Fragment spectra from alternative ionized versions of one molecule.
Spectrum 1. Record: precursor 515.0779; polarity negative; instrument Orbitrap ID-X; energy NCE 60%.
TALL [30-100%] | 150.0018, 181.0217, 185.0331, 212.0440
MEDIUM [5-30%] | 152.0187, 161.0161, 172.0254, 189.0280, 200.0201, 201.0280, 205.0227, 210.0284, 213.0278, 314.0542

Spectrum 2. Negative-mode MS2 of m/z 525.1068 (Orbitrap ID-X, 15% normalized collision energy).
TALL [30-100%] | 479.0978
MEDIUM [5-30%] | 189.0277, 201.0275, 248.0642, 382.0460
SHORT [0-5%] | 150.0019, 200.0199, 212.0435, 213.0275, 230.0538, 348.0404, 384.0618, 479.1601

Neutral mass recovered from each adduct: 480.1085 from 515.0779 as [M+Cl]-, 480.1086 from 525.1068 as [M+HCOO]-.
Formula	C21H19F3N4O4S
Smiles	Cc1cc(CSc2ccccc2C(=O)NCCNc2ccc(C(F)(F)F)cc2[N+](=O)[O-])on1
